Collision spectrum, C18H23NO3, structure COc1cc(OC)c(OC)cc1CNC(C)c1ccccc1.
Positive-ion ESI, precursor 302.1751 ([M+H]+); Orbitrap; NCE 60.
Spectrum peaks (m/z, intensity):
151.0755 999 C9H11O2+
136.0521 573 C8H8O2+
181.0863 261 C10H13O3+
121.0285 148 C7H5O2+
108.0570 143 C7H8O+
78.0464 115 C6H6+
91.0543 109 C7H7+
107.0492 99 C7H7O+
80.0621 70
79.0543 66 C6H7+
65.0386 65
138.0677 44 C8H10O2+
153.0912 30 C9H13O2+
93.0336 26
95.0492 26
135.0442 25 C8H7O2+
122.0727 21 C8H10O+
